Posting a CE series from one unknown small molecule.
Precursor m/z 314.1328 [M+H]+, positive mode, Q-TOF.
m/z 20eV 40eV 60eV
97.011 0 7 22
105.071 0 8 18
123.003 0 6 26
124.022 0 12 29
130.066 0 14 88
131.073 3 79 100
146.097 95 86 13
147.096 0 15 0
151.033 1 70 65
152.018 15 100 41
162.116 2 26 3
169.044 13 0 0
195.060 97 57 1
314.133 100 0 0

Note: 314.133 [C17H20N3OS+] is the top peak at low CE, replaced by 131.073 [C9H9N+] once the energy is high.
fragments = 195.060 C9H11N2OS+; 169.044 C7H9N2OS+; 162.116 C10H14N2+; 152.018 C7H6NOS+; 151.033 C7H7N2S+; 146.097 C10H12N+; 131.073 C9H9N+; 130.066 C9H8N+
formula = C17H19N3OS
name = 4-(2-cyclopropyl-1,3-thiazole-4-carbonyl)-1-methyl-2,3,4,5-tetrahydro-1H-1,4-benzodiazepine
smiles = CN1CCN(C(=O)c2csc(C3CC3)n2)Cc2ccccc21
